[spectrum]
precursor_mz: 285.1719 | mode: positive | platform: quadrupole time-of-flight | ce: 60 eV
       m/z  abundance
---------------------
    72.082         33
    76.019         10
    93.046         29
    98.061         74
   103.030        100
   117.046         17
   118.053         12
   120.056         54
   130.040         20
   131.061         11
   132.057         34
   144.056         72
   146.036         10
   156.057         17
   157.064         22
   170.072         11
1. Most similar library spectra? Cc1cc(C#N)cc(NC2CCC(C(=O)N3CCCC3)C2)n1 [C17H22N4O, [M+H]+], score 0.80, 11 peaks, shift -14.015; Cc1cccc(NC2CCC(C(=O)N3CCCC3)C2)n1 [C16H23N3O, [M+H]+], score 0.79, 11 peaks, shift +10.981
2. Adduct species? [M+H]+
3. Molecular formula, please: C16H20N4O
4. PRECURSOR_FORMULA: C16H21N4O+
5. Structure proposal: N#Cc1ccc(NC2CCC(C(=O)N3CCCC3)C2)cn1
